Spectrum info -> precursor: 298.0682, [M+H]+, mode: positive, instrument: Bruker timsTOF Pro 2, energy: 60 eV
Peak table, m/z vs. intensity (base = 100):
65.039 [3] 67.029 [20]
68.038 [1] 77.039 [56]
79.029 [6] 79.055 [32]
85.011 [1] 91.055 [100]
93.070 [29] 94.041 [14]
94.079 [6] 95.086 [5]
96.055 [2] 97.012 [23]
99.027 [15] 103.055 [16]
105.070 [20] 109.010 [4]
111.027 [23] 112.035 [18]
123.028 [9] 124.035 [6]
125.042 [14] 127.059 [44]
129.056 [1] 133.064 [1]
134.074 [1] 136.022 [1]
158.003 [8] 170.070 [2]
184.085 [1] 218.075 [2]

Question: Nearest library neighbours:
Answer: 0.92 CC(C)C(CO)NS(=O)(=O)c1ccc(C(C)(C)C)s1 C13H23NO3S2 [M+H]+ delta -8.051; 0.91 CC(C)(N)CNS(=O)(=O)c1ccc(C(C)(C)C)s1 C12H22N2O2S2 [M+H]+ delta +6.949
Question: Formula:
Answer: C12H15N3O2S2
Question: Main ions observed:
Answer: 158.003 C4H4N3O2S+, 127.059 C7H11S+, 125.042 C7H9S+, 124.035 C7H8S+, 94.041 C4H4N3+
Question: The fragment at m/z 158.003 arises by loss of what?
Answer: C8H12S
Question: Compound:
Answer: 5-tert-butyl-N-(pyrimidin-2-yl)thiophene-2-sulfonamide
Question: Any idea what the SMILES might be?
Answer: s1c(C(C)(C)C)ccc1S(=O)(=O)Nc1ncccn1
